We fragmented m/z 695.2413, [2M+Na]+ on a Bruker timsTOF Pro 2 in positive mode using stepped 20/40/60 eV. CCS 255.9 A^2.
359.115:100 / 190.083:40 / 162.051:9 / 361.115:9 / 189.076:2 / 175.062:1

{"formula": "C15H20N4O3S", "rdbe": "8", "smiles": "Cc1ccc(C)c(S(=O)(=O)Nc2c(C(C)C)n[nH]c2C(N)=O)c1"}
